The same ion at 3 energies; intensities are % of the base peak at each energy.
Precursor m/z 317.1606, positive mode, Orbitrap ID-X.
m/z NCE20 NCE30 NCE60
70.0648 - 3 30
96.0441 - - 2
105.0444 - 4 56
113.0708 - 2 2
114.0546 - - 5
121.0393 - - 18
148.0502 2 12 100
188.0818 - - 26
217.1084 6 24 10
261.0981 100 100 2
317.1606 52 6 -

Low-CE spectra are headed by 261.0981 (C12H13N4O3+); high-CE spectra are headed by 148.0502 (C7H6N3O+).
{"adduct": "[M+H]+", "formula": "C16H20N4O3", "smiles": "CC(C)(C)OC(=O)N1CCCC1c1nc(-c2ccncc2)no1"}
